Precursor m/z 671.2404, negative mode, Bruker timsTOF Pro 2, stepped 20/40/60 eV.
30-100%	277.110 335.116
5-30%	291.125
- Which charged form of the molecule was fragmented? [2M-H]-
- Exact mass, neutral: 336.1222
- Precursor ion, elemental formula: C36H31N8O6-
- What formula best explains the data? C18H16N4O3
- What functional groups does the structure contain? carboxylic acid; benzene ring; pyrazole; pyrimidine
- Compound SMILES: Cn1cc(-c2ccnc(C=Cc3cccc(OCC(=O)O)c3)n2)cn1
